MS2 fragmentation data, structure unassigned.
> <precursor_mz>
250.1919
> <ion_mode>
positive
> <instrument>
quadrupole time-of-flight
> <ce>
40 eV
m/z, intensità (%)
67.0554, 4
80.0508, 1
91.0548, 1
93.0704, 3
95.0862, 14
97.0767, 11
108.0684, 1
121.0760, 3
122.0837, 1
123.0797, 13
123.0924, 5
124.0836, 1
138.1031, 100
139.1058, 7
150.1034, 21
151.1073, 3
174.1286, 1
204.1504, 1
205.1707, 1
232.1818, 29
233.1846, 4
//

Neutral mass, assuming [M+H]+: 250.1919 - 1.0073 = 249.1846 Da.
10 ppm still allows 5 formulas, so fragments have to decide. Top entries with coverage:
C14H23N3O +2.1 ppm, 94%
C11H24FN3O2 -2.5 ppm, 15%
C12H28NO2P -4.6 ppm, 71%
C13H28ClNO -5.3 ppm, 23%
C7H20FN9 +8.2 ppm, 30%
Taking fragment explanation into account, C14H23N3O ranks highest (+2.1 ppm; RDBE 5).
Main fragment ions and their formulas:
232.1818 C14H22N3+, loss of water (H2O)
150.1034 C8H12N3+, loss of C6H12O
138.1031 C7H12N3+, loss of C7H12O
123.0924 C7H11N2+, loss of C7H13NO
95.0862 C7H11+, loss of C7H13N3O
93.0704 C7H9+, loss of C7H15N3O
67.0554 C5H7+, loss of C9H17N3O
These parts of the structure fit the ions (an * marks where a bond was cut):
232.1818 *C1(CNc2cc(CC)nc(C)n2)CCCCC1
150.1034 *CNc1cc(CC)nc(C)n1
138.1031 *Nc1cc(CC)nc(C)n1
123.0924 *c1cc(CC)nc(C)n1
Verdict: n1c(CC)cc(NCC2(O)CCCCC2)nc1C (formula C14H23N3O).
